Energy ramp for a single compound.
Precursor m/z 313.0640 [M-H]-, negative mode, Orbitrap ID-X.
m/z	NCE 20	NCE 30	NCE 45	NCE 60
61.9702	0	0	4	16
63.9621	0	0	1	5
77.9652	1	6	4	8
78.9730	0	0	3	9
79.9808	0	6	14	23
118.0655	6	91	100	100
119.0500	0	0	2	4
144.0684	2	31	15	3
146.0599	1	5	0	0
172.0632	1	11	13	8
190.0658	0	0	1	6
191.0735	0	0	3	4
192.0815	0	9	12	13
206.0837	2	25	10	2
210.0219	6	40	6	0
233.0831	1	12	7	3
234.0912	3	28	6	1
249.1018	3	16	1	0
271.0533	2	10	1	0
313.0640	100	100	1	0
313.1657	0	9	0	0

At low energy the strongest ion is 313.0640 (C16H13N2O3S-), but at high energy 118.0655 (C8H8N-) outgrows it.
Q: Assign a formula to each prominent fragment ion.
234.0912 C16H12NO-; 233.0831 C16H11NO-; 192.0815 C14H10N-; 118.0655 C8H8N-; 79.9808 H2NO2S-; 61.9702 NOS-
Formula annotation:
C16H14N2O3S
Top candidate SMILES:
Cc1onc(-c2ccccc2)c1-c1ccc(S(N)(=O)=O)cc1
Name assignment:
Valdecoxib
